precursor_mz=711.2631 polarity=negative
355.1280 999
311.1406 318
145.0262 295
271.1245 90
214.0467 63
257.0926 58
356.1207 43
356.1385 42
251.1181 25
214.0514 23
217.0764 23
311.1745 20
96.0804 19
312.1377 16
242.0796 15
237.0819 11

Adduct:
[2M-H]-
What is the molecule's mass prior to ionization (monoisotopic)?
356.1348
Composition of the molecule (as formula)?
C17H19F3N2O3
Rings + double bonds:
8
Elucidated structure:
O=C(O)C(C1CC1)N1CCN(C(=O)c2cccc(C(F)(F)F)c2)CC1
Which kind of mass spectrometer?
Bruker timsTOF Pro 2
Which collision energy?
60 eV
CCS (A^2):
260.1
